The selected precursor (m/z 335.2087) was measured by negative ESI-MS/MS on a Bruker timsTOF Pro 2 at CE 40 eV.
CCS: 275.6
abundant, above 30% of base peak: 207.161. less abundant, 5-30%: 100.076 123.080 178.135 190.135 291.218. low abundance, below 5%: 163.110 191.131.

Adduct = [M-H]-
Formula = C17H28N4O3
Smiles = CC(C)c1nc(CC2CCN(C(=O)C(C(=O)O)C(C)C)CC2)n[nH]1
Name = 3-methyl-2-(4-{[5-(propan-2-yl)-1H-1,2,4-triazol-3-yl]methyl}piperidine-1-carbonyl)butanoic acid
